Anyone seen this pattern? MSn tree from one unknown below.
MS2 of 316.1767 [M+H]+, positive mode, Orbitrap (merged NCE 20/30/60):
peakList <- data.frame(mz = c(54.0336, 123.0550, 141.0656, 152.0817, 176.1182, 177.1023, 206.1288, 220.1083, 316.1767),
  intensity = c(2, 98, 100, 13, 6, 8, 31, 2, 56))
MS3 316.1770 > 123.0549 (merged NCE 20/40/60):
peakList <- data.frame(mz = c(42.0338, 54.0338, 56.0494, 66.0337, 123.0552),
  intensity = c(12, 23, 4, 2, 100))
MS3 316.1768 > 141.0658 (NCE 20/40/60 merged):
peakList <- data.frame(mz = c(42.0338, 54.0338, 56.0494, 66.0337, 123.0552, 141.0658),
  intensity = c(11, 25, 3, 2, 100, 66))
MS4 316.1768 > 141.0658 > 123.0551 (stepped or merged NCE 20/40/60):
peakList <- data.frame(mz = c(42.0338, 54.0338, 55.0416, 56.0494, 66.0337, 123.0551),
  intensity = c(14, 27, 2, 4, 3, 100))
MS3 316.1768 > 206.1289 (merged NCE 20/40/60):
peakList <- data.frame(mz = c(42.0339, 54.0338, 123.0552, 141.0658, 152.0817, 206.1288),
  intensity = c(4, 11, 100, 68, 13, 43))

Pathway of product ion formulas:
C16H22N5O2+ -(C10H15N3O)-> C6H7N2O+
C16H22N5O2+ -(C5H6N2O)-> C11H16N3O+
Formula: C16H21N5O2. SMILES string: Cc1ccc(OCC2CCN(C(=O)c3cc(C)nn3C)C2)nn1.
